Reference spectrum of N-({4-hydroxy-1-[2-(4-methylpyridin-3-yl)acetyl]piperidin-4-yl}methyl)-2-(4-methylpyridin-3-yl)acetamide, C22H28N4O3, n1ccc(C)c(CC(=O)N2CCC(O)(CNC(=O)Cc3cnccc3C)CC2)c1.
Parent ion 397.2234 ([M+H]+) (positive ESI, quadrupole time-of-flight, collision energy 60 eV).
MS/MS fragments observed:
77.040 | 0.08 "C6H5+"
79.055 | 0.09 "C6H7+"
81.058 | 0.04 "C5H7N+"
84.082 | 0.07 "C5H10N+"
94.066 | 0.04 "C6H8N+"
96.082 | 0.38 "C6H10N+"
106.066 | 0.98 "C7H8N+"
108.083 | 0.02 "C7H10N+"
134.061 | 1.00 "C8H8NO+"
151.087 | 0.02 "C8H11N2O+"
152.072 | 0.05 "C8H10NO2+"
217.134 | 0.30 "C13H17N2O+"
CCS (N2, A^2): 191.0
